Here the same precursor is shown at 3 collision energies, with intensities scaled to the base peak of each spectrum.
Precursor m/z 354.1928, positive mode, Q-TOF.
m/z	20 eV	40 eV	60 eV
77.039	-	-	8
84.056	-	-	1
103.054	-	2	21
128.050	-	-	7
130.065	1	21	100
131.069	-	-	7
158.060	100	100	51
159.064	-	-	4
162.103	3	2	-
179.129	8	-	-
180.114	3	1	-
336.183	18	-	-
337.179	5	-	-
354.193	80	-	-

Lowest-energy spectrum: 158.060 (C10H8NO+) on top. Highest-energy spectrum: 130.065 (C9H8N+) on top.
Ionization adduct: [M+H]+. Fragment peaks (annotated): 336.183 C19H22N5O+, 158.060 C10H8NO+, 130.065 C9H8N+. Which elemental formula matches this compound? C19H23N5O2. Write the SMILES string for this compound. Cn1cnnc1C1CC(O)C(CNC(=O)c2ccc3ccn(C)c3c2)C1.
